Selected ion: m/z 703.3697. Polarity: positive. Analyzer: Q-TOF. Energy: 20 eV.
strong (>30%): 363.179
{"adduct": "[2M+Na]+", "formula": "C19H24N4O2", "fragments": "363.179 C19H24N4NaO2+"}
